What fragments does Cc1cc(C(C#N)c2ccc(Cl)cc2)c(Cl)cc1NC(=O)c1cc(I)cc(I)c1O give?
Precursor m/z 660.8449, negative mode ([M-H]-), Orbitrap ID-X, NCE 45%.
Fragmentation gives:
- Small peaks (up to 5%): 216.915 [C6H2IO-]
- Mid-size peaks (5 to 30%): 344.826 [C6H3I2O-] 315.009 [C16H9Cl2N2O-] 279.032 [C16H8ClN2O-]
- Big peaks (over 30%): 126.904 [I-]
